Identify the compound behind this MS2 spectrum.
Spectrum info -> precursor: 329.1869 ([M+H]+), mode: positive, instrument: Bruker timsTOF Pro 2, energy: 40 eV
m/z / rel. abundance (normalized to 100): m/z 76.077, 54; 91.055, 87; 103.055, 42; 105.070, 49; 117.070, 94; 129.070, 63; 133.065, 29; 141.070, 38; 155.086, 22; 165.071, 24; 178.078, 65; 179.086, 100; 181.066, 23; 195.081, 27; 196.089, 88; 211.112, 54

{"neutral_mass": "328.1787", "precursor_ion": "C19H25N2O3+", "fragments": "196.089 C14H12O+, 179.086 C14H11+, 117.070 C9H9+", "diagnostic_ions": "91.055 = benzyl/tropylium", "formula": "C19H24N2O3", "rdbe": "9", "groups": "alcohol, methoxy, urea, benzene ring", "smiles": "COc1cccc(CC(NC(=O)NCC(C)O)c2ccccc2)c1"}
